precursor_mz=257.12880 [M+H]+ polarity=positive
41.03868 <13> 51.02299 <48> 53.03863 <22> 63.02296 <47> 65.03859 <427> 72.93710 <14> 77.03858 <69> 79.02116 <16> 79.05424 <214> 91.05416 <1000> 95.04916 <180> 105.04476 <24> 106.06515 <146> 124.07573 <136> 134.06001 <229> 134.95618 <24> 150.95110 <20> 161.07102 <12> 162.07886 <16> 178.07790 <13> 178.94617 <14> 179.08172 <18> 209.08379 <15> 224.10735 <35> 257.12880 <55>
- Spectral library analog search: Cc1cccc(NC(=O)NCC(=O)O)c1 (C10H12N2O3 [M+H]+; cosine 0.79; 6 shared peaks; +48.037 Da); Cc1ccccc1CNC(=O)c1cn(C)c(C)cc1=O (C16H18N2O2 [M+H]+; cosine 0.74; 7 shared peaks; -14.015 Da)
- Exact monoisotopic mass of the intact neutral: 256.1212
- Candidate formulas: C7H18ClFN6O (+0.2 ppm), C15H16N2O2 (+1.4 ppm), C12H17FN2O3 (-3.1 ppm), C12H20ClF3 (+3.8 ppm), C10H17ClN6 (+4.7 ppm); 10 CHNOPSFCl formulas within 5 ppm
- Elemental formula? C15H16N2O2
- Deduce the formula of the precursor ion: C15H17N2O2+
- Peak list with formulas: 134.06001 C8H8NO+; 91.05416 C7H7+; 79.05424 C6H7+
- What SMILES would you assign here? Cc1ccc(C(=O)NO)cc1NCc1ccccc1
- Known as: TH34
- MS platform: Orbitrap ID-X, MSn scans merged into one pseudo-MS2
- Collision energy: stepped or merged NCE 15/20/40/60
